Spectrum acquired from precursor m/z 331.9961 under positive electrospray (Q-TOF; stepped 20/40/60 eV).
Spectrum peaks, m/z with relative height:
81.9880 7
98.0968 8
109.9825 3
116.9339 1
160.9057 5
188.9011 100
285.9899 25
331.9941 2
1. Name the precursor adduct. [M+H]+
2. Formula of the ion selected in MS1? C12H15BrNO3S+
3. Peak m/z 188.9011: C5H2BrOS+
4. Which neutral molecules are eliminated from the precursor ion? CH2O2 (formic acid (or H2O + CO)) to 285.9899
5. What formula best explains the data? C12H14BrNO3S
6. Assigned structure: CC1CCCN(C(=O)c2sccc2Br)C1C(=O)O
